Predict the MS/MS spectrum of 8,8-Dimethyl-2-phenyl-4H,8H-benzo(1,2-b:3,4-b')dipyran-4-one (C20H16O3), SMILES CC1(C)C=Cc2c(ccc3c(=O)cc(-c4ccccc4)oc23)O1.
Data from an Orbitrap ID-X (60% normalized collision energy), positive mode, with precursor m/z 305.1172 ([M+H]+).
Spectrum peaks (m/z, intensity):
strong (>30%): 289.087 [C19H13O3+] 287.108 [C20H15O2+] 275.071 [C18H11O3+] 185.060 [C12H9O2+] 105.034
medium (5-30%): 305.118 [C20H17O3+] 290.095 [C19H14O3+] 273.092 [C19H13O2+] 261.092 [C18H13O2+] 251.071 247.076 [C17H11O2+] 173.024 160.052 [C10H8O2+] 157.065 [C11H9O+] 144.057 [C10H8O+] 129.070 129.034 103.054 95.049 77.039 [C6H5+]
